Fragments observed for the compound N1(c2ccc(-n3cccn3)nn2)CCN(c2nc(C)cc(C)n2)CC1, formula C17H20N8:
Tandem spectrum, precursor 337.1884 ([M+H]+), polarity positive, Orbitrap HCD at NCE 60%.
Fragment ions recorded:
- mid-size peaks (5-30%): 120.0556 [C6H6N3+],123.0917,125.0709,161.0822 [C8H9N4+],176.1183 [C10H14N3+],214.1090 [C11H12N5+]
- big peaks (30-100%): 150.1026 [C8H12N3+],188.0932 [C9H10N5+]
